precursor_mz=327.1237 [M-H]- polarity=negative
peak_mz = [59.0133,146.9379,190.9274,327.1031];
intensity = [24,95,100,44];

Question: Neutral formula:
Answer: C19H20O5
Question: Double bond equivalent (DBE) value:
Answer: 10
Question: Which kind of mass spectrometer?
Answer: Orbitrap ID-X
Question: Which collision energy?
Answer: NCE 20
